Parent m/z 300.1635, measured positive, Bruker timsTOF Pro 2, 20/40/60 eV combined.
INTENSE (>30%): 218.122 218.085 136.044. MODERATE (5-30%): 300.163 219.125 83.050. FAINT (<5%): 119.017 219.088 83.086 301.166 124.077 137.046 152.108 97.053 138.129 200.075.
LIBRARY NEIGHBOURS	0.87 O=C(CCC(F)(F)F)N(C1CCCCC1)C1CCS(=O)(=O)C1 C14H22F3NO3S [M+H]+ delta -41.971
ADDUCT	[M+H]+
FORMULA	C15H25NO3S
FRAGMENTS	218.122 C10H20NO2S+, 218.085 C9H16NO3S+, 136.044 C4H10NO2S+
SMILES	C=CCCC(=O)N(C1CCCCC1)C1CCS(=O)(=O)C1
